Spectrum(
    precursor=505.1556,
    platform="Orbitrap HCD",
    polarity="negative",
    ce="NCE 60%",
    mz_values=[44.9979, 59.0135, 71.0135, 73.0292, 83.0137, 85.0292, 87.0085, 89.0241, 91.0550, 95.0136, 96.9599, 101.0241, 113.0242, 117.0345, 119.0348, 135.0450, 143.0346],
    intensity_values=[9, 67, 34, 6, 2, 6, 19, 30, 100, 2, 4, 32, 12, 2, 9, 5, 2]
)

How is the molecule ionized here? [M+HCOO]-. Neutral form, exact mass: 460.1581. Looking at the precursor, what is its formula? C21H29O14-. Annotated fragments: 101.0241 C4H5O3-; 91.0550 C7H7-; 89.0241 C3H5O3-; 71.0135 C3H3O2-; 59.0135 C2H3O2-. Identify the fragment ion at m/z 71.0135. C3H3O2-. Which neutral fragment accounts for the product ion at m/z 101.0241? C17H24O11. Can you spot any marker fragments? 113.0242 = hexuronic-acid or hexose ring fragment, 59.0135 = acetate or sugar cross-ring ion. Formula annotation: C20H28O12. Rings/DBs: 7. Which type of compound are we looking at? Organooxygen compounds / Carbohydrates and carbohydrate conjugates. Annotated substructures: ester; alcohol; glycoside; benzene ring. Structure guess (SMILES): O=C(Cc1ccccc1)OCC1OC(OC2OC(CO)C(O)C(O)C2O)C(O)C(O)C1O.
